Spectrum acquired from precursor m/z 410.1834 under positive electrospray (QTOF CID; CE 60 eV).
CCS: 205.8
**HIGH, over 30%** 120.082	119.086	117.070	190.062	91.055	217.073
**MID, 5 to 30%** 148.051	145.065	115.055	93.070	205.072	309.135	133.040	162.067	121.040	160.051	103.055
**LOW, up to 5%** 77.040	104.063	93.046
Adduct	[M+H]+
Formula	C21H23N5O4
Smiles	CC(=O)NC(CC(=O)Nc1cnc2c(c1)c(=O)n(C)c(=O)n2C)c1ccc(C)cc1
